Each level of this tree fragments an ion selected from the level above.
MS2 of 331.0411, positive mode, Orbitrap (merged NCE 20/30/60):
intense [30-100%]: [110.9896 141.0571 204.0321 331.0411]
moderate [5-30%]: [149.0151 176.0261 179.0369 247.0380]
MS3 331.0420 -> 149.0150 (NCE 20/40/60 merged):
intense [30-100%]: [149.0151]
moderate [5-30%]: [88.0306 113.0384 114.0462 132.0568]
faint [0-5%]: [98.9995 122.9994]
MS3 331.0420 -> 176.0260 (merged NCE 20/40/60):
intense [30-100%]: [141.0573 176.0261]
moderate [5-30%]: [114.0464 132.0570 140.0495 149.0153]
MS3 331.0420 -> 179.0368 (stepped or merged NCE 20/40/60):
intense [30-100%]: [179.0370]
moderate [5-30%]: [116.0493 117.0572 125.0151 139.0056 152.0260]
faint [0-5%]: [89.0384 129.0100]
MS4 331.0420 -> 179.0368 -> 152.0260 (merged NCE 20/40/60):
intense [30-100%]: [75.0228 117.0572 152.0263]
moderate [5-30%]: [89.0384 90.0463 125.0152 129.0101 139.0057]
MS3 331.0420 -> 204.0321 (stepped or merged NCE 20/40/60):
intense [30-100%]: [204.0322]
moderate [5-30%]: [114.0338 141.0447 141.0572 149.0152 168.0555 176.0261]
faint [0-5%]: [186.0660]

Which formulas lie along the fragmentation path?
C15H12ClN4OS+ -(C6H4N2OS)-> C9H8ClN2+ -(CHN)-> C8H7ClN+
C15H12ClN4OS+ -(C5H5NOS)-> C10H7ClN3+
Adduct	[M+H]+
Formula	C15H11ClN4OS
Smiles	O=C(NN=Cc1cn[nH]c1-c1ccc(Cl)cc1)c1cccs1
